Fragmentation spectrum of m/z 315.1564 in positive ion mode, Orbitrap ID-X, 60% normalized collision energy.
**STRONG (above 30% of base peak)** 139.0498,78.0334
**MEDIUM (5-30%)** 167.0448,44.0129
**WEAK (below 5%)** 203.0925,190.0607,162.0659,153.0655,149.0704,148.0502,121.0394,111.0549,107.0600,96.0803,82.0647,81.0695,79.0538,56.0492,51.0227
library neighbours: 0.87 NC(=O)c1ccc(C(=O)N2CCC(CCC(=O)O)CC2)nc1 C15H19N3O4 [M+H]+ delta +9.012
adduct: [M+H]+
candidate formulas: C15H18N6O2 (0.0 ppm), C15H26N2OS2 (+1.5 ppm), C12H27FN2O2S2 (-2.1 ppm), C20H20F2O (+2.9 ppm), C20H23FS (-4.2 ppm); 20 CHNOPSFCl formulas within 5 ppm
formula: C15H18N6O2
smiles: c1cc(C(N)=O)cnc1C(=O)N1CCCC(Cn2ccnn2)C1
